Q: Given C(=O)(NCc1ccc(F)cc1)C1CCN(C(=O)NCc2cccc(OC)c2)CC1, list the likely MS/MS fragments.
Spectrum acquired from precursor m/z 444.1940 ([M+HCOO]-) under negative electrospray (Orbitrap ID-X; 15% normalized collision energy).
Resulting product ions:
m/e	44.9981	235.1253	281.1308	398.1888	444.1937
Abund	999	311	56	140	35
label	-	C13H16FN2O-	-	C22H25FN3O3-	-
